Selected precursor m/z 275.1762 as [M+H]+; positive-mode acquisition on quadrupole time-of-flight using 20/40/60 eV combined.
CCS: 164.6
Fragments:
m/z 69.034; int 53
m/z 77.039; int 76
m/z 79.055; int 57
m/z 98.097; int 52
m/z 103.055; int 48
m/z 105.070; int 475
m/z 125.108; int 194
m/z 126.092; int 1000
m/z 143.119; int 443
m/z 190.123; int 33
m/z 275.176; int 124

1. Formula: C16H22N2O2
2. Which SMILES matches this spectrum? c1(CC(=O)NC(C)CN2CCCC2=O)cccc(C)c1
